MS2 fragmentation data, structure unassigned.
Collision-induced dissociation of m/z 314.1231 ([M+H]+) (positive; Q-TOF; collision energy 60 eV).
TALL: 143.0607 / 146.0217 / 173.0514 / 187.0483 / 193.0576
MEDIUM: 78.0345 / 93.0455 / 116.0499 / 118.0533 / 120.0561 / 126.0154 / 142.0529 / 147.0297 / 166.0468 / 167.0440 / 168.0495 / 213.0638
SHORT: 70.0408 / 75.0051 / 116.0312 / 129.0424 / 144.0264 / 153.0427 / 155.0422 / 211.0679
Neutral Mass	313.1150
Precursor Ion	C13H15F3N5O+
Formula	C13H14F3N5O
Groups	methoxy, aniline nitrogen, pyridine, pyrrolidine, trifluoromethyl
Smiles	COC1CC(c2ncn[nH]2)N(c2cccc(C(F)(F)F)n2)C1
